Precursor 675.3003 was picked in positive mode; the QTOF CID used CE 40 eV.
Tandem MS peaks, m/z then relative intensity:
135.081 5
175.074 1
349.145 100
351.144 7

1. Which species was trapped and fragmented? [2M+Na]+
2. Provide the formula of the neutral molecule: C17H26O4S
3. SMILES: COc1ccc(C)cc1CS(=O)(=O)CC1(O)CCC(C)CC1
